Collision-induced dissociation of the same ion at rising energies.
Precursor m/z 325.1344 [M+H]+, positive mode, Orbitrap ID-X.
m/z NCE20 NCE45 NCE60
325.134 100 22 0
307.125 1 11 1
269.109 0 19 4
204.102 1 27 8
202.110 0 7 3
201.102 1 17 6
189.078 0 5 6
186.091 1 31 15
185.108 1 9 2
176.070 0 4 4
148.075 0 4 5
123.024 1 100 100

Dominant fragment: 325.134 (C19H18FN2O2+) at low energy, 123.024 (C7H4FO+) at high energy.
- Assigned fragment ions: 307.125 C19H16FN2O+, 269.109 C16H14FN2O+, 201.102 C12H13N2O+, 186.091 C12H12NO+, 123.024 C7H4FO+
- Formula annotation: C19H17FN2O2
- Write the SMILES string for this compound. CC1C(=O)N2CCCc3cc(NC(=O)c4ccccc4F)cc1c32
